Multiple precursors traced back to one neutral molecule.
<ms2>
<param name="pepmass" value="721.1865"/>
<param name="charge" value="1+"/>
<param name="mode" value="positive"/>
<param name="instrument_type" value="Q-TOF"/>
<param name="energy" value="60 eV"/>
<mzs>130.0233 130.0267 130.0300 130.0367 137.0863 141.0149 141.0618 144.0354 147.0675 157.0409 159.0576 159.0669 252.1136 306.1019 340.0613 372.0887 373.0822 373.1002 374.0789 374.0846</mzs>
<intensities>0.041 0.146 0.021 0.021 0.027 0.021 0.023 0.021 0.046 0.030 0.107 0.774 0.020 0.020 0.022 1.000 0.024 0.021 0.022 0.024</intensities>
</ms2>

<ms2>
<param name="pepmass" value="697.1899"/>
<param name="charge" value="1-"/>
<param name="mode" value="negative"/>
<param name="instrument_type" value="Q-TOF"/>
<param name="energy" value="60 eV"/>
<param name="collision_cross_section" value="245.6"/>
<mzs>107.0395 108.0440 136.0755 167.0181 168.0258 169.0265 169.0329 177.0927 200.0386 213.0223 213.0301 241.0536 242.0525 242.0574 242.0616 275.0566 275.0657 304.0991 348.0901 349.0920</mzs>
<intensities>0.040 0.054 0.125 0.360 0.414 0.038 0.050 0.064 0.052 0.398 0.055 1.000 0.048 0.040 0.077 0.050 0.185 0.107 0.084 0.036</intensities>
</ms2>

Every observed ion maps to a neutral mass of 349.0986 from 721.1865 as [2M+Na]+; 349.0986 from 697.1899 as [2M-H]-.
Question: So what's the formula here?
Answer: C17H19NO5S
Question: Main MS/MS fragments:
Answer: from the [2M+Na]+ precursor, 372.0887 C17H19NNaO5S+; 130.0267 C6H5NNaO+
Question: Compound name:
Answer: 3-{4-[(2-ethoxyphenyl)sulfamoyl]phenyl}propanoic acid
Question: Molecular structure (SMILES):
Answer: CCOc1ccccc1NS(=O)(=O)c1ccc(CCC(=O)O)cc1
